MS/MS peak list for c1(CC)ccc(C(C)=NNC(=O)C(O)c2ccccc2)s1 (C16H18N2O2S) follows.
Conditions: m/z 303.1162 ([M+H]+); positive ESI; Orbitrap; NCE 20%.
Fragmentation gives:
257.110:100 152.053:43 285.106:36 303.116:25 235.090:13 173.071:13 154.068:13 132.044:11 201.073:10 153.060:6 145.076:5 240.084:4
